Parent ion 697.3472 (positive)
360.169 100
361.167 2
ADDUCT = [2M+Na]+
FORMULA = C20H23N3O2
INSTRUMENT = Bruker timsTOF Pro 2
COLLISION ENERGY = 60 eV
CCS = 274.4
